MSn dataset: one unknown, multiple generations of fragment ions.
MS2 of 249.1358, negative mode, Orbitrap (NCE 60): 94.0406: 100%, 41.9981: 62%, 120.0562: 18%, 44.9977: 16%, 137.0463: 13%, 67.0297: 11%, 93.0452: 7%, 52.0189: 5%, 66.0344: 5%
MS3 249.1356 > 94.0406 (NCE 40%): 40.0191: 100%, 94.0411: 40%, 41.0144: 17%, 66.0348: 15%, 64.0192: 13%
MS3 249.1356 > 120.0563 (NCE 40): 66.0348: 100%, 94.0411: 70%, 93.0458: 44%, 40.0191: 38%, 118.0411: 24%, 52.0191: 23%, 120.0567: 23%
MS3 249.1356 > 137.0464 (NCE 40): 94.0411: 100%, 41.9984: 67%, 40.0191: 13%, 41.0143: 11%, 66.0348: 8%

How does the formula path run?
C12H17N4O2- -(C8H13NO2)-> C4H4N3-
C12H17N4O2- -(C6H11NO2)-> C6H6N3-
C12H17N4O2- -(C7H12O)-> C5H5N4O-
State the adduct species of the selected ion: [M-H]-. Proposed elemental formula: C12H18N4O2. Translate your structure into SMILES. CC(Nc1ccc(C(N)=O)nn1)C1CCOCC1.
